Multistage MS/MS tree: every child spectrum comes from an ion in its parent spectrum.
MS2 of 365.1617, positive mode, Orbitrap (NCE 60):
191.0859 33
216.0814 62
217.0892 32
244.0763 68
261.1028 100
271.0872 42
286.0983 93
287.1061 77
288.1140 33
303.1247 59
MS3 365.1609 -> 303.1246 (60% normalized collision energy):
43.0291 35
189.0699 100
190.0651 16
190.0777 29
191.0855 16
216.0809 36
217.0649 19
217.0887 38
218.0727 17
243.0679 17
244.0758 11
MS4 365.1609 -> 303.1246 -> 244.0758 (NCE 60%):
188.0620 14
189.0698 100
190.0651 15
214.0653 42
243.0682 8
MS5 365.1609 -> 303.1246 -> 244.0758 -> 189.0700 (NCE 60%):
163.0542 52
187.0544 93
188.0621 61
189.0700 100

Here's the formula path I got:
C20H21N4O3+ -(C2H6O2)-> C18H15N4O+ -(CH5N3)-> C17H10NO+ -(C2HNO)-> C15H9+
{"adduct": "[M+H]+", "formula": "C20H20N4O3", "smiles": "CON=C(N)c1ccc(-c2ccc(-c3ccc(C(N)=NOC)cc3)o2)cc1"}
